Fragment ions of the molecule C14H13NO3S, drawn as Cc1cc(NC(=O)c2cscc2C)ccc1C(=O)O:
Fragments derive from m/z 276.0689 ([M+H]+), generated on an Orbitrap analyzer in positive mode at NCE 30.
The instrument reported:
m/z,norm. int.,Ion
99.026,286,C5H7S+
125.005,999,C6H5OS+
134.060,65,C8H8NO+
150.055,49,C8H8NO2+
178.050,111,C9H8NO3+
276.069,70,C14H14NO3S+
